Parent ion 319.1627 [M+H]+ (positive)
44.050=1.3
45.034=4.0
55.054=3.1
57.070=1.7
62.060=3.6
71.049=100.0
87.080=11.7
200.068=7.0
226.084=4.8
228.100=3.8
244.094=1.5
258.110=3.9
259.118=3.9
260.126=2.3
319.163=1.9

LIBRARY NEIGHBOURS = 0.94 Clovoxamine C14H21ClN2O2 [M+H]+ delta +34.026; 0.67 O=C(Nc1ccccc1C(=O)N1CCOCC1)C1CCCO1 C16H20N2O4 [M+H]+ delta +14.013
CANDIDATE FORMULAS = C15H21F3N2O2 (-0.3 ppm), C16H25F2O2P (-1.9 ppm), C13H26N4OS2 (+1.9 ppm), C7H24Cl2N10 (-2.6 ppm), C11H23N6O3P (-4.7 ppm); 17 CHNOPSFCl formulas within 5 ppm
FORMULA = C15H21F3N2O2
FRAGMENTS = 200.068 C10H9F3N+; 87.080 C5H11O+; 71.049 C4H7O+
CLASS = Benzenoids > Benzene and substituted derivatives > Trifluoromethylbenzenes
GROUPS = methoxy; primary amine; benzene ring; trifluoromethyl
SMILES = COCCCCC(=NOCCN)c1ccc(C(F)(F)F)cc1
NAME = fluvoxamine
INSTRUMENT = Orbitrap ID-X
COLLISION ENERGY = 20% (normalized)
